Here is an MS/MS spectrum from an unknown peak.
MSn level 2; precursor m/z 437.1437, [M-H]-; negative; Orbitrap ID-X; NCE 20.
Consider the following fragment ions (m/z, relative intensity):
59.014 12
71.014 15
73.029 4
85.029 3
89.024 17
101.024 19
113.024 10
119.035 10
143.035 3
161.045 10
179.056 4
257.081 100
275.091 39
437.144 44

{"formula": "C21H26O10", "groups": "phenol; alcohol; glycoside; benzene ring", "name": "Monnieriside g", "smiles": "Cc1cc(=O)c2c(O)c3c(cc2o1)OC(C(C)(C)OC1OC(CO)C(O)C(O)C1O)C3", "reported_from": "Cnidium monnieri"}
